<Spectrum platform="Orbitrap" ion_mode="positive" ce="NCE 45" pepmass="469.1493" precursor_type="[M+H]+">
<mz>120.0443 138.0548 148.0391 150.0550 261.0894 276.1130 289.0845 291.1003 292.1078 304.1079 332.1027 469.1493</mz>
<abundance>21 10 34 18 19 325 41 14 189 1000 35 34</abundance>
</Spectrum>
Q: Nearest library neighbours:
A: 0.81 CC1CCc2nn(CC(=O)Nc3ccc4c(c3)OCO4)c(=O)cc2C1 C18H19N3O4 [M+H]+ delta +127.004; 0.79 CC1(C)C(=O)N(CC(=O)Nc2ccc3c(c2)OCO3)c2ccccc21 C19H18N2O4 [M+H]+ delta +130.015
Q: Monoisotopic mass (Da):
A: 468.1434
Q: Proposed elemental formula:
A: C26H20N4O5
Q: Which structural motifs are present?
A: amide, methoxy, benzene ring, imidazole, pyrimidine
Q: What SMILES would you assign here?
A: COc1ccc(-c2cc(=O)n3c4ccccc4n(CC(=O)Nc4ccc5c(c4)OCO5)c3n2)cc1
